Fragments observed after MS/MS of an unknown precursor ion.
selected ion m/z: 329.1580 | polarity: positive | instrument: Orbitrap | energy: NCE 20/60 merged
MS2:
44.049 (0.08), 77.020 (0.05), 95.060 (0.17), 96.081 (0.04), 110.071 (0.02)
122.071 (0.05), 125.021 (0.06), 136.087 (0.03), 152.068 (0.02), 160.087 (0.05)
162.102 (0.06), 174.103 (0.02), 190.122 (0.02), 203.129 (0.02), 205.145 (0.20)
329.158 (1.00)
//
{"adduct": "[M+H]+", "formula": "C15H19F3N4O", "groups": "amide; aniline nitrogen; pyrrolidine; pyrimidine; trifluoromethyl", "smiles": "c1(C)cc(N2CC3CN(C(=O)CCC(F)(F)F)CC3C2)ncn1"}
